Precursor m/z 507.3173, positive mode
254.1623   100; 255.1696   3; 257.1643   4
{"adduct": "[2M+H]+", "neutral_mass": "253.1539", "formula": "C11H19N5O2", "fragments": "254.1623 C11H20N5O2+", "instrument": "Bruker timsTOF Pro 2", "collision_energy": "20 eV", "ccs": "221.4"}
